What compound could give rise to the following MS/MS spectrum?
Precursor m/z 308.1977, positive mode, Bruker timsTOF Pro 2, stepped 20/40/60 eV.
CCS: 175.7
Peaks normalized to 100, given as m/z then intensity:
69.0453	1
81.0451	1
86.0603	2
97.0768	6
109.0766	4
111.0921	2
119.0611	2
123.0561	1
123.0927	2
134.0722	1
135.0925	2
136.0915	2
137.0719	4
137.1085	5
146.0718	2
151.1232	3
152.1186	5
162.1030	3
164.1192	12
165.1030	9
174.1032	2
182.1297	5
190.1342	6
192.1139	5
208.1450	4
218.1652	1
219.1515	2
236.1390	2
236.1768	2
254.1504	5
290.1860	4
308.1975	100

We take [M+H]+, so the intact neutral weighs 308.1977 - 1.0073 = 307.1904 Da.
Got 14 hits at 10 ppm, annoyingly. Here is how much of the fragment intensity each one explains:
C14H30NO4P -2.7 ppm, 76%
C16H25N3O3 +2.7 ppm, 98%
C14H22FN7 -5.4 ppm, 82%
Peak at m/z 290.1860: consistent with C16H24N3O2+ from C16H25N3O3, impossible for C14H22FN7.
C16H25N3O3 (+2.7 ppm, RDBE 6) gives the best fit to the product ions.
Here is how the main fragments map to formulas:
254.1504 C12H20N3O3+, loss of C4H6
190.1342 C11H16N3+, loss of C5H10O3
182.1297 C9H16N3O+, loss of C7H10O2
165.1030 C9H13N2O+, loss of C7H13NO2
164.1192 C9H14N3+, loss of C7H12O3
137.1085 C8H13N2+, loss of C8H13NO3
97.0768 C5H9N2+, loss of C11H17NO3
Q: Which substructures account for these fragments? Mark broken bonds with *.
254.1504 *OC(C)C(=O)NC1CCOC1c1nccn1CC
182.1297 *NC1CCOC1c1nccn1CC
165.1030 *C1CCOC1c1nccn1CC
97.0768 *c1nccn1CC
Identified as 2-(cyclopropylmethoxy)-N-[(2S,3S)-2-(1-ethyl-1H-imidazol-2-yl)oxolan-3-yl]propanamide (C16H25N3O3); SMILES: CCn1ccnc1C1OCCC1NC(=O)C(C)OCC1CC1
